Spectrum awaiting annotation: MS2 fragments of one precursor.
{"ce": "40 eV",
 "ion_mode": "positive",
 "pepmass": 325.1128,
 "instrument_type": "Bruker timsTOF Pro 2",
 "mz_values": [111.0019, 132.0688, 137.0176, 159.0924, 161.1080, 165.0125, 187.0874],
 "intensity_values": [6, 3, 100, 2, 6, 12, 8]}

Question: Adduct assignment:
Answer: [M+H]+
Question: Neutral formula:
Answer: C17H16N4OS
Question: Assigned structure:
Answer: CCn1ccc2cc(NC(=O)Cc3cn4ccsc4n3)ccc21
